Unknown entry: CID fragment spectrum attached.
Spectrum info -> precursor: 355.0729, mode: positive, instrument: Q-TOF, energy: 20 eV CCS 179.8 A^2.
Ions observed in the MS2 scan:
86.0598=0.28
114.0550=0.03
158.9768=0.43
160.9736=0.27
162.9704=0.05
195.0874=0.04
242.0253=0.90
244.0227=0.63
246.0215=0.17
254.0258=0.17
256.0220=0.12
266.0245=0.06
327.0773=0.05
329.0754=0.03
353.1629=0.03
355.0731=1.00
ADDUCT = [M+H]+
FORMULA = C15H16Cl2N4O2
SMILES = O=C(Nc1ccnn1Cc1ccc(Cl)cc1Cl)C1CNCCO1
